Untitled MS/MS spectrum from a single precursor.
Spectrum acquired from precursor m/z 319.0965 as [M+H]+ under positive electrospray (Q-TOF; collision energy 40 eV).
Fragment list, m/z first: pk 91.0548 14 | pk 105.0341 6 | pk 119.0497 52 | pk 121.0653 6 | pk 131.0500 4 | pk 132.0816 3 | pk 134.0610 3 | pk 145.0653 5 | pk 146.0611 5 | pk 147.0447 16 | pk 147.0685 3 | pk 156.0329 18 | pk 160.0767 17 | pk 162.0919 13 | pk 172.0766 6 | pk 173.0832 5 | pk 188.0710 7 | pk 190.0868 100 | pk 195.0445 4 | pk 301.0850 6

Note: [M+H]+ assumed; M = 319.0965 - 1.0073 = 318.0892 Da.
Of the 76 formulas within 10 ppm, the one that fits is C15H15ClN4O2 (+2.7 ppm, RDBE 10).
Sub-formulas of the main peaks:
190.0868 C11H12NO2+, loss of C4H4ClN3
188.0710 C11H10NO2+, loss of C4H6ClN3
162.0919 C10H12NO+, loss of C5H4ClN3O
160.0767 C10H10NO+, loss of C5H6ClN3O
156.0329 C6H7ClN3+, loss of C9H9NO2
147.0447 C9H7O2+, loss of C6H9ClN4
119.0497 C8H7O+, loss of C7H9ClN4O
105.0341 C7H5O+, loss of C8H11ClN4O
91.0548 C7H7+, loss of C8H9ClN4O2; benzyl/tropylium
ID: O=C1COc2ccccc2CN1CCNc1ncc(Cl)cn1  FORMULA: C15H15ClN4O2
